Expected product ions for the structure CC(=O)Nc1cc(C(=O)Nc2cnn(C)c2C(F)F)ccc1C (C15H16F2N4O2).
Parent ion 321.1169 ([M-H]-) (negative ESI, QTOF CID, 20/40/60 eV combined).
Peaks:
m/e & Relative & annotation \\
321.117 & 53 & C15H15F2N4O2- \\
301.111 & 66 & C15H14FN4O2- \\
281.105 & 100 & C15H13N4O2- \\
280.098 & 35 &  \\
266.082 & 33 & C14H10N4O2- \\
265.073 & 30 & C14H9N4O2- \\
259.100 & 8 & C13H12FN4O- \\
253.110 & 43 & C14H13N4O- \\
253.086 & 6 & C14H11N3O2- \\
251.058 & 6 &  \\
239.094 & 29 & C13H11N4O- \\
238.086 & 14 &  \\
238.062 & 10 & C13H8N3O2- \\
226.099 & 14 & C13H12N3O- \\
224.071 & 8 &  \\
224.047 & 10 &  \\
211.075 & 7 &  \\
173.072 & 31 & C10H9N2O- \\
169.064 & 6 &  \\
131.061 & 22 & C8H7N2- \\
Collision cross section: 179.2
